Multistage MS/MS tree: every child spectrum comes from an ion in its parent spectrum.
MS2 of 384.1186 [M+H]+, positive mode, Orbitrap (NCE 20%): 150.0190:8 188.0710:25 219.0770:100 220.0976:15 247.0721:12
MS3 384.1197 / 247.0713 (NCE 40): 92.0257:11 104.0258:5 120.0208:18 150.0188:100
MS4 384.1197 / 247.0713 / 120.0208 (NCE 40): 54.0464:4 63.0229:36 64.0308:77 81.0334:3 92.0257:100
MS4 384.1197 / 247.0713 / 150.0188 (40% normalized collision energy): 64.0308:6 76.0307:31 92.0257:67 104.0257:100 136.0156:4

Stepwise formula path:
C19H18N3O6+, minus C7H7NO2 gives C12H11N2O4+, minus C5H7N2O2 gives C7H4O2+
C19H18N3O6+, minus C7H7NO2 gives C12H11N2O4+, minus C5H7NO gives C7H4NO3+
FORMULA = C19H17N3O6
NAME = 2-[[1-(4-nitrobenzoyl)pyrrolidine-2-carbonyl]amino]benzoic acid
SMILES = O=C(O)c1ccccc1NC(=O)C1CCCN1C(=O)c1ccc([N+](=O)[O-])cc1
